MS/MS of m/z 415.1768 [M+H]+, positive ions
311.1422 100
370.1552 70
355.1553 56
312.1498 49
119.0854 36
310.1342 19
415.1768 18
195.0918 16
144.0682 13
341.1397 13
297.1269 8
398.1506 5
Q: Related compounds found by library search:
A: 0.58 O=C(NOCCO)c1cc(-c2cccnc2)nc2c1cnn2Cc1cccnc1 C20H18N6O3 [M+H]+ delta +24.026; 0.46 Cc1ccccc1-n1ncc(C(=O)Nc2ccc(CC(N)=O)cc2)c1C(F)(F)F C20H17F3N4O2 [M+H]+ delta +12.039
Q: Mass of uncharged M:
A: 414.1692
Q: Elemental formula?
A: C24H22N4O3
Q: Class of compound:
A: Azoles / Imidazoles
Q: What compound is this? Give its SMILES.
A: Cc1cc(C(N)=O)ccc1-n1c(CCC(=O)O)ccc1-c1ccc(-n2ccnc2)cc1
Q: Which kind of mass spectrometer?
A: Orbitrap ID-X
Q: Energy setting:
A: NCE 45
